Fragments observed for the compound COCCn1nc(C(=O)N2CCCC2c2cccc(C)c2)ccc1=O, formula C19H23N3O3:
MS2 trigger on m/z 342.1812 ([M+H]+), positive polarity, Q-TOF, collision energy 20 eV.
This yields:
145.1019 387 C11H13+
166.0618 50 C7H8N3O2+
181.0618 103 C8H9N2O3+
198.0882 35 C8H12N3O3+
210.0881 143 C9H12N3O3+
310.1556 999 C18H20N3O2+
342.1819 639 C19H24N3O3+
CCS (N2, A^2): 179.3
